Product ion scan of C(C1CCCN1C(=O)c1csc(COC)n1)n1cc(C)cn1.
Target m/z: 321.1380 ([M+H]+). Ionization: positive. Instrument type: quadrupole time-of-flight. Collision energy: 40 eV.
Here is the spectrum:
156.0119  100 <C6H6NO2S+>; 158.0081  5; 208.0657  2 <C10H12N2OS+>; 239.0853  47 <C11H15N2O2S+>; 241.0836  3
Collision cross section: 177.7
